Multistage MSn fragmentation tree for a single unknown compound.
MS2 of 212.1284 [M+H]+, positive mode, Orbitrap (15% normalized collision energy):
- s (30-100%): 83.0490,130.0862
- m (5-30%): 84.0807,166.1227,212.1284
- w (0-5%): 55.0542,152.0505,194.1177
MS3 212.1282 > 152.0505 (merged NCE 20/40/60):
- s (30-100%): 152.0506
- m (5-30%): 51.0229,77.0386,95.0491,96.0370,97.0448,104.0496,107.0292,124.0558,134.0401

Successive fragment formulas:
C11H18NO3+ -(H12O3)-> C11H6N+
Q: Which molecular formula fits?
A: C11H17NO3
Q: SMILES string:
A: N1(C(=O)C2CC2C)CCCCC1C(=O)O
